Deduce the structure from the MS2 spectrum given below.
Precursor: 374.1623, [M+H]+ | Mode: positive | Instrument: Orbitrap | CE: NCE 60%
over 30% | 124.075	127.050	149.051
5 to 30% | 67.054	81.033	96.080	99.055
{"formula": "C18H20FN5O3", "smiles": "O=C(CN1CCCC(c2nc(-c3ccc(F)cc3)no2)C1)N1CCNC1=O"}
